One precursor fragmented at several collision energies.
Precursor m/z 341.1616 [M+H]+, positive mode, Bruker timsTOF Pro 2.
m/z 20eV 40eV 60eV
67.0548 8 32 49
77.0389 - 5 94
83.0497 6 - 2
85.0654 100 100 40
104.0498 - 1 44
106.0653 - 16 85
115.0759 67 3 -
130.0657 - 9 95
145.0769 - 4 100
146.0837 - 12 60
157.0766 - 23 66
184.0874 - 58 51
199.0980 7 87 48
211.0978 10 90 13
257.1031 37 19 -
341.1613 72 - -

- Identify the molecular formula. C18H20N4O3
- Structural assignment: Cc1c(C#N)nn(-c2ccccc2)c1NC(=O)COCC1CCCO1
